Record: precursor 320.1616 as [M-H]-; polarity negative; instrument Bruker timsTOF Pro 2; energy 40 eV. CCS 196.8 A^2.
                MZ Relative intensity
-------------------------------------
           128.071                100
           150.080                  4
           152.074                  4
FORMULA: C16H23N3O4
FRAGMENTS: 150.080 C8H10N2O-, 128.071 C6H10NO2-
RDBE: 7
SMILES: O=C(O)C1CCCCN1C(=O)CCc1nc(C2CCCC2)no1
